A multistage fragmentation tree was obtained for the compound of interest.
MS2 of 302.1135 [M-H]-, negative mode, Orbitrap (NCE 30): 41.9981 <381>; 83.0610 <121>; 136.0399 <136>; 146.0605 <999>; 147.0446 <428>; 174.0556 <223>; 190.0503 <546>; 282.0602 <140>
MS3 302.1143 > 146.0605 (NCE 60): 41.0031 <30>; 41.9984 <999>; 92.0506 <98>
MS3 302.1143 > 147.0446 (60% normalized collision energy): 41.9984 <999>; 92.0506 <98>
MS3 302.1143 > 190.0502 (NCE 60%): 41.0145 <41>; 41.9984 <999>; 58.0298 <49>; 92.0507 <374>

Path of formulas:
C15H16N3O4- -(C6H8N2O3)-> C9H8NO-
C15H16N3O4- -(C6H9N3O2)-> C9H7O2-
C15H16N3O4- -(C5H8N2O)-> C10H8NO3-
{"formula": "C15H17N3O4", "smiles": "CC(C)c1noc(CCC(=O)Nc2ccc(C(=O)O)cc2)n1"}
